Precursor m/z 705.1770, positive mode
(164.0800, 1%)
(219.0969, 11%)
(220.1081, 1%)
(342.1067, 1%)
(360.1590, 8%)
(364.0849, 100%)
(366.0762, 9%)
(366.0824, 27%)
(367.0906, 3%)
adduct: [2M+Na]+
formula: C15H17ClFN3O3
groups: amide, benzene ring, aryl fluoride, aryl chloride
smiles: c1(OC(C)C(=O)N(C)Cc2nc(CC)no2)ccc(F)cc1Cl
name: 2-(2-chloro-4-fluorophenoxy)-N-[(3-ethyl-1,2,4-oxadiazol-5-yl)methyl]-N-methylpropanamide
instrument: Bruker timsTOF Pro 2
collision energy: 40 eV
ccs: 245.6
